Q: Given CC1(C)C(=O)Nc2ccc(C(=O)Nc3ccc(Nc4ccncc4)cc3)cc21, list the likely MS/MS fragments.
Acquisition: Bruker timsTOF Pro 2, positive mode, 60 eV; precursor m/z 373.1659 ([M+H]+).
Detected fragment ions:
mz,intensity
79.042,30
107.061,39
117.057,22
144.045,48
145.052,94
146.060,165
158.084,58
159.092,37
172.039,58
173.047,56
174.055,248
184.087,55
185.095,403
187.087,227
212.082,154
329.140,550
357.135,999
CCS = 211.4
